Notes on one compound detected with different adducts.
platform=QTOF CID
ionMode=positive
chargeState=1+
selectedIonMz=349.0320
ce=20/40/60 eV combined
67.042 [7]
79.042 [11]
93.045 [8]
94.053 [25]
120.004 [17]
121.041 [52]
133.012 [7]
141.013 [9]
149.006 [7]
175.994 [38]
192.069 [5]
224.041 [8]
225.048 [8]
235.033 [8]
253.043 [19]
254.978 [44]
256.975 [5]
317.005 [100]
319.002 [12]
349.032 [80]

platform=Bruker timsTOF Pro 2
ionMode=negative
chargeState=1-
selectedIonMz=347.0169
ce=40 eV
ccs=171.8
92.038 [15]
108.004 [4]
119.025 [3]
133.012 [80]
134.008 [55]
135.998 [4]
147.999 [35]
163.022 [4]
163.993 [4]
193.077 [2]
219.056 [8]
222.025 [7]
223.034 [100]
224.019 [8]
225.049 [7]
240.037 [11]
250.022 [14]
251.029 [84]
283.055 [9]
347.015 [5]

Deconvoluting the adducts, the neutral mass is 348.0247 from 349.0320 as [M+H]+, 348.0242 from 347.0169 as [M-H]-.
Which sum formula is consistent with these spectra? C15H12N2O4S2. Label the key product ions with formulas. from the [M-H]- precursor, 163.022 C9H7OS-; 147.999 C8H4OS-; 133.012 C8H5S-; 92.038 C5H4N2-. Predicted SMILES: N(c1cccnc1)S(=O)(=O)c1c(C(=O)OC)sc2ccccc12. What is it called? methyl 3-[(pyridin-3-yl)sulfamoyl]-1-benzothiophene-2-carboxylate.
